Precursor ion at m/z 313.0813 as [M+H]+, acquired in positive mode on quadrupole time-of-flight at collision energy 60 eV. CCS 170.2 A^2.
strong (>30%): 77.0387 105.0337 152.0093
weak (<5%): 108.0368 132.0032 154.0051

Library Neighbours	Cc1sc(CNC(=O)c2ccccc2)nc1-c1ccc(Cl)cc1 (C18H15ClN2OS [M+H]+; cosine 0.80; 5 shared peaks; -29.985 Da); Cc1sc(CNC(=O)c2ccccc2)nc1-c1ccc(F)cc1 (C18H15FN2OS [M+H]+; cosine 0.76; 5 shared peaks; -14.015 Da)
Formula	C17H13FN2OS
Groups	amide, benzene ring, thiazole, aryl fluoride
Smiles	O=C(NCc1nc(-c2ccccc2F)cs1)c1ccccc1
